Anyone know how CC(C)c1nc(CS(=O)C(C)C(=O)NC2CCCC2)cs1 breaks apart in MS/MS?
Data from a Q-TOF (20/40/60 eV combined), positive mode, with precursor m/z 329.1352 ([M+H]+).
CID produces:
Large, 30-100%: 140.0535 / 141.0612 / 190.0362 / 311.1252
Medium, 5-30%: 70.9957 / 126.0377 / 158.0641 / 172.0256 / 172.0800 / 188.0205 / 329.1358
Small, 0-5%: 102.9674 / 108.0812 / 226.0355
